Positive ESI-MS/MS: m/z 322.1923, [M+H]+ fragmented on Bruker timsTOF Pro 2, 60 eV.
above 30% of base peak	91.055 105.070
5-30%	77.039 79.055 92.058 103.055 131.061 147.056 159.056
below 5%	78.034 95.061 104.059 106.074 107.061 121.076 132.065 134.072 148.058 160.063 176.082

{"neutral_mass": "321.1841", "precursor_ion": "C20H24N3O+", "fragments": "159.056 C9H7N2O+; 147.056 C8H7N2O+; 131.061 C8H7N2+; 105.070 C8H9+; 103.055 C8H7+; 91.055 C7H7+; 79.055 C6H7+; 77.039 C6H5+", "diagnostic_ions": "91.055 = benzyl/tropylium; 77.039 = phenyl", "formula": "C20H23N3O", "rdbe": "11", "groups": "secondary amine; benzene ring; pyridine; pyrimidine", "smiles": "CC(C)(C)C(NCc1cc(=O)n2ccccc2n1)c1ccccc1", "name": "2-{[(2,2-dimethyl-1-phenylpropyl)amino]methyl}-4H-pyrido[1,2-a]pyrimidin-4-one"}
